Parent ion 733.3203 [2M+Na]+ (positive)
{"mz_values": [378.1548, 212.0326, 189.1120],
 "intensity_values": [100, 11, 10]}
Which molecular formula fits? C18H21N5O3
Best-matching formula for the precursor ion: C36H42N10NaO6+
Give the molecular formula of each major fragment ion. 378.1548 C18H21N5NaO3+; 212.0326 C10H7NNaO3+
Rings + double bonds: 11
Connectivity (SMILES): Cc1cc(CNC(=O)Cc2nc(-c3ccco3)oc2C)nc(N(C)C)n1
Which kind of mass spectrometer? Bruker timsTOF Pro 2
Collision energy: stepped 20/40/60 eV
CCS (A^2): 266.2
